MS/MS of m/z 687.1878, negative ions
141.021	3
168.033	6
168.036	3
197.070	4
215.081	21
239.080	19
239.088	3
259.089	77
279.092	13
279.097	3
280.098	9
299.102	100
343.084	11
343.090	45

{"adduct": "[2M-H]-", "neutral_mass": "344.0984", "formula": "C15H15F3N2O4", "groups": "carboxylic acid; amide; lactam; benzene ring; trifluoromethyl", "smiles": "O=C(CC(F)(F)F)NC1CCN(C(C(=O)O)c2ccccc2)C1=O", "instrument": "Bruker timsTOF Pro 2", "collision_energy": "20/40/60 eV combined", "ccs": "243.1"}
